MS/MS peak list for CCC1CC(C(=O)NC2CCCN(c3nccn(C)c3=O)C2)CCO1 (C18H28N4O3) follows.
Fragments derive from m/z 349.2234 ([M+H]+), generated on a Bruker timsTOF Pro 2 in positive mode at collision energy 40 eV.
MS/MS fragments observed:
192.1138:999[C10H14N3O+] 138.0667:261[C6H8N3O+] 164.0825:224[C8H10N3O+] 224.1650:63[C13H22NO2+] 84.0810:58[C5H10N+] 141.0916:54[C8H13O2+] 95.0858:42[C7H11+] 126.0670:38[C5H8N3O+] 151.0865:38[C8H11N2O+] 209.1404:31[C10H17N4O+] 210.1244:28 163.0853:26[C9H11N2O+]
